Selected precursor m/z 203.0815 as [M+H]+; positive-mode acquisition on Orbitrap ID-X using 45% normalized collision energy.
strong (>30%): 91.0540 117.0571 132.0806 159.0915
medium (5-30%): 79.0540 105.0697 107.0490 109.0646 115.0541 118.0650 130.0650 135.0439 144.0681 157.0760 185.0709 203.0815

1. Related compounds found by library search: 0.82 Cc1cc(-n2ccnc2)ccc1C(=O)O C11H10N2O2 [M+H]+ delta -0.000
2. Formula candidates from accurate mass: C11H10N2O2 (0.0 ppm), C8H14ClF3 (+3.0 ppm), C6H11ClN6 (+4.2 ppm), C6H13F3N2S (-4.6 ppm)
3. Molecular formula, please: C11H10N2O2
4. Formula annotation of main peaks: 159.0915 C10H11N2+, 157.0760 C10H9N2+, 107.0490 C7H7O+, 91.0540 C7H7+, 79.0540 C6H7+
5. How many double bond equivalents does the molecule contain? 8
6. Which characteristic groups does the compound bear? carboxylic acid; benzene ring; pyrazole
7. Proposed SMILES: Cc1cc(C(=O)O)ccc1-n1cccn1
